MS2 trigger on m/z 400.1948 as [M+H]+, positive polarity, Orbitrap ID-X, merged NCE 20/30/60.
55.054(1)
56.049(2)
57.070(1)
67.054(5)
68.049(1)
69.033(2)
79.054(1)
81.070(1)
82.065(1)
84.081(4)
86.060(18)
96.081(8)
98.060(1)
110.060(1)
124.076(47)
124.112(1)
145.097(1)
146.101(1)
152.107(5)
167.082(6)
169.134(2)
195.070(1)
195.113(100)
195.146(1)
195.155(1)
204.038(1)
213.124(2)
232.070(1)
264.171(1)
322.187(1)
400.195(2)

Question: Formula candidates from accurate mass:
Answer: C12H26FN7O7 (-0.6 ppm), C17H35Cl2N3OS (-0.7 ppm), C18H24F3N5O2 (-1.7 ppm), C13H30FN7O2S2 (-2.8 ppm), C15H25F4N5O3 (-4.6 ppm); 40 CHNOPSFCl formulas within 5 ppm
Question: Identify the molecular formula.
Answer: C18H24F3N5O2
Question: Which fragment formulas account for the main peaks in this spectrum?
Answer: 195.113 C10H15N2O2+, 167.082 C8H11N2O2+, 152.107 C9H14NO+, 124.076 C7H10NO+, 96.081 C6H10N+, 86.060 C4H8NO+, 84.081 C5H10N+, 67.054 C5H7+
Question: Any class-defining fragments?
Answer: 84.081 = tetrahydropyridinium (piperidine type)
Question: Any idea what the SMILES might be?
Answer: O=C(Nc1cn(CC(F)(F)F)nc1C1CC1)N1CCC(N2CCCC2=O)CC1
